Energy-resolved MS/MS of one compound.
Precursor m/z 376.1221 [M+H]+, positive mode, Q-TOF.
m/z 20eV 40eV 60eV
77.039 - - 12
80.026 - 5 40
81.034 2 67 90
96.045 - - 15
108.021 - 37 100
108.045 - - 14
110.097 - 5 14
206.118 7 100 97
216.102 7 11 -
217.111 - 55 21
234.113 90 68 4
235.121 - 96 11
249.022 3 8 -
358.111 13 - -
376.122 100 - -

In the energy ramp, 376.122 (C19H22NO5S+) starts as the base peak and 108.021 (C6H4O2+) ends as it.
1. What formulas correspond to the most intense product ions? 358.111 C19H20NO4S+, 235.121 C13H17NO3+, 234.113 C13H16NO3+, 217.111 C13H15NO2+, 216.102 C13H14NO2+, 206.118 C12H16NO2+, 110.097 C7H12N+, 108.045 C6H6NO+
2. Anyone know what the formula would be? C19H21NO5S
3. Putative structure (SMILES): O=C(c1ccc(CS(=O)(=O)c2ccccc2)o1)N1CC2CCC(O)C2C1
